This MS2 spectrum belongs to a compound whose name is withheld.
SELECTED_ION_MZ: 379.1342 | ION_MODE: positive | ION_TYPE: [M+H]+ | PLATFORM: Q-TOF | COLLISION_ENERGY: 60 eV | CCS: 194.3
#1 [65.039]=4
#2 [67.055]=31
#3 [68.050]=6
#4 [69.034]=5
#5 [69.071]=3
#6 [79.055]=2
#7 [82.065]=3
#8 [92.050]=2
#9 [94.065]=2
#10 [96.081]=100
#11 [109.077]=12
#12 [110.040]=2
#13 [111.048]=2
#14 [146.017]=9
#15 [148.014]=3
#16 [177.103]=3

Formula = C18H20ClFN4O2
Smiles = O=C(CNC1(c2noc(C3CC3)n2)CCCC1)Nc1ccc(F)cc1Cl
